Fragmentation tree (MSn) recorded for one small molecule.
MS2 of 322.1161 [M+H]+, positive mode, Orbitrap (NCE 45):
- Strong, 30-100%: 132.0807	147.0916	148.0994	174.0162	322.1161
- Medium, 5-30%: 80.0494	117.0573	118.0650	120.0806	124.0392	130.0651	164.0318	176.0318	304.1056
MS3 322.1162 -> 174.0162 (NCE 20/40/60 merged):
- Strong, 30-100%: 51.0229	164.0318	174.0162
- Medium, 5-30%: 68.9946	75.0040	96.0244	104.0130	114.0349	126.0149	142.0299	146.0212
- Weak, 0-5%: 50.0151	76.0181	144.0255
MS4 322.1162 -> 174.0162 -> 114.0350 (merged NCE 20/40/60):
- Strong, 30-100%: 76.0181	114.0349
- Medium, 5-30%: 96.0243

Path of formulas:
C16H15F3N3O+ -(C9H12N2)-> C7H3F3NO+
Formula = C16H14F3N3O
Smiles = C(=O)(c1ccc(C(F)(F)F)nc1)N1CCCC1c1cccnc1
